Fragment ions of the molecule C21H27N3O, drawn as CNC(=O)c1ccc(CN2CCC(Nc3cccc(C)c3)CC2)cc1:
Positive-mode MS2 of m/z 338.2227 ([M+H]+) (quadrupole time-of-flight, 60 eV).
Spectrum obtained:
[120.082 <100>(C8H10N+) 148.077 <7>(C9H10NO+) 107.050 <6>(C7H7O+) 90.047 <5>(C7H6+) 118.042 <5> 91.055 <5>(C7H7+) 119.074 <3>(C8H9N+) 77.039 <2>(C6H5+)]
